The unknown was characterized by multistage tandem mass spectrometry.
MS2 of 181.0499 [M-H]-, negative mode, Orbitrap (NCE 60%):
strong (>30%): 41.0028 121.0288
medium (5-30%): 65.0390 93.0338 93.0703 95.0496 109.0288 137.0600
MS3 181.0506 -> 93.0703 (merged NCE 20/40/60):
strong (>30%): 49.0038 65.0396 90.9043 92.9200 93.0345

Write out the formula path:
C9H9O4- -(C2O4)-> C7H9-
1. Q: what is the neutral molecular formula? C9H10O4
2. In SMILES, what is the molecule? O=C(O)CCc1ccc(O)cc1O
